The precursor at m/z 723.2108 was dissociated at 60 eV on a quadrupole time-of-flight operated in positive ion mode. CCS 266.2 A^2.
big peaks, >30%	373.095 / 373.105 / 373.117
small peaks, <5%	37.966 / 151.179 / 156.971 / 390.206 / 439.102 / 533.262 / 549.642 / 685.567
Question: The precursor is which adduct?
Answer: [2M+Na]+
Question: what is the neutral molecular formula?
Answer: C17H19FN2O3S
